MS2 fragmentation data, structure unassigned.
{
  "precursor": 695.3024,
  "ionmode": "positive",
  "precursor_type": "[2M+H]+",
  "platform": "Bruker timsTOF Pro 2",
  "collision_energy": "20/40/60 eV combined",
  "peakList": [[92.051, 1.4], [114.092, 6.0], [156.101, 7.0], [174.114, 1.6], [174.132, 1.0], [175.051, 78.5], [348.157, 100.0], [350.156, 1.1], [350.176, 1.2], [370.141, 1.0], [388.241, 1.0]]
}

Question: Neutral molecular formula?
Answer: C17H21N3O5
Question: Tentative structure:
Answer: Cn1c(=O)[nH]c2ccc(C(=O)N(CCC(=O)O)CC3CCCO3)cc21
